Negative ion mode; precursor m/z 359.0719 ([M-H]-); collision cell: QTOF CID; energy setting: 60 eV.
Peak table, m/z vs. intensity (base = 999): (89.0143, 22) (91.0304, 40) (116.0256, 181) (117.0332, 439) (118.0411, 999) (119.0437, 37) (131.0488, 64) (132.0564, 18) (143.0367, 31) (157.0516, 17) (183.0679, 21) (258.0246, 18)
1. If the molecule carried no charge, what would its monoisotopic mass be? 360.0789
2. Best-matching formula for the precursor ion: C17H13ClFN4O2-
3. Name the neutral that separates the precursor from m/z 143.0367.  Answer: C10H10ClFO2
4. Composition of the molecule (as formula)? C17H14ClFN4O2
5. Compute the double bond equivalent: 12
6. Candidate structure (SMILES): O=C(c1ccc2nc[nH]c2n1)N1CCOC(c2ccc(F)cc2Cl)C1
